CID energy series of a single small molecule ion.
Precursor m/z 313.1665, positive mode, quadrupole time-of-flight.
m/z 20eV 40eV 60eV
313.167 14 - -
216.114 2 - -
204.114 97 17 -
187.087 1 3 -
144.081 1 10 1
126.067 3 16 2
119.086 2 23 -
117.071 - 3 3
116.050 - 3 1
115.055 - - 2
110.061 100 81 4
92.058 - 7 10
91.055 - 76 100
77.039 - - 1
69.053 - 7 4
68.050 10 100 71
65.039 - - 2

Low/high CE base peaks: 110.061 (C6H8NO+) / 91.055 (C7H7+).
adduct: [M+H]+
formula: C17H20N4O2
smiles: CCC(c1ccccc1)c1nnc(NCc2c(C)noc2C)o1
